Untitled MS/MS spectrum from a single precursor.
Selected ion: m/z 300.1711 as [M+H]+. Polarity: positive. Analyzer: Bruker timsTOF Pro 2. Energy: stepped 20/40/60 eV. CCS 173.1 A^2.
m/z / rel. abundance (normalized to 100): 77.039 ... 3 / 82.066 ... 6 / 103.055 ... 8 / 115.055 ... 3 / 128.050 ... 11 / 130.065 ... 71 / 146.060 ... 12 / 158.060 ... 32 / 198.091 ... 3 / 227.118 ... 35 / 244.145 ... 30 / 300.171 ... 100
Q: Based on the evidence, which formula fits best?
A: C17H21N3O2
Q: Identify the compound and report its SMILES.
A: c1(CN2CCC(NC(=O)CC)C2)cc(=O)[nH]c2ccccc12
